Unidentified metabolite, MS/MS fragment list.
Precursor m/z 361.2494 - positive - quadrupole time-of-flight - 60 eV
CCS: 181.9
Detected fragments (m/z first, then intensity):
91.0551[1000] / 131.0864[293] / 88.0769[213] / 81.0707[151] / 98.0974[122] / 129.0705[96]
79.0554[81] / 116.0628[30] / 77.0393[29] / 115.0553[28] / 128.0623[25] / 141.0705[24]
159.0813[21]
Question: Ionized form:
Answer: [M+H]+
Question: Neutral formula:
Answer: C21H32N2O3
Question: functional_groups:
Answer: amide, alcohol, tertiary amine, benzene ring, morpholine
Question: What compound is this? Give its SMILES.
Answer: CC(O)(CCc1ccccc1)C(=O)NCC1(N2CCOCC2)CCCC1
